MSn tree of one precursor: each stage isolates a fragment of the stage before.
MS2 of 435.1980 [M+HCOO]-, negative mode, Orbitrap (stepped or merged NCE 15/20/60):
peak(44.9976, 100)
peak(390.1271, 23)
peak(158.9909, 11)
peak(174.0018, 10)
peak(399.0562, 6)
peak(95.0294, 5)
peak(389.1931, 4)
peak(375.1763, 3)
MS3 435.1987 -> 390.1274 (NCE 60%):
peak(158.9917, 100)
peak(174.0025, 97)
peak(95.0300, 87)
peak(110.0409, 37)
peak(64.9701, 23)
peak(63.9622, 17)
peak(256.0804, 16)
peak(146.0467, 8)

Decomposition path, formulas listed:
C19H27N6O6- -(C3H9)-> C16H18N6O6-
{"formula": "C18H26N6O4", "smiles": "COc1ccc2nnc(CNC(=O)C3CCCN(C(=O)OC(C)(C)C)C3)n2n1"}
